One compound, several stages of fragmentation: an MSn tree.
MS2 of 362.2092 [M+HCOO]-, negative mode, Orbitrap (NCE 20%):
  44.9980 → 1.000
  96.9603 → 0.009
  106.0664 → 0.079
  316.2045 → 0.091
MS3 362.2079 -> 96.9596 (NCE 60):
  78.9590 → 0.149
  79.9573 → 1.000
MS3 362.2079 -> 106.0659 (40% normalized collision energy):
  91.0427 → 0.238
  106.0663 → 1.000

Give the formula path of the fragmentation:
C19H28N3O4- -(C12H20N2O4)-> C7H8N-
Molecular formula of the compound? C18H27N3O2. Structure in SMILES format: Cc1cccc(NC(=O)NC2CCN(CC3CCOC3)CC2)c1.
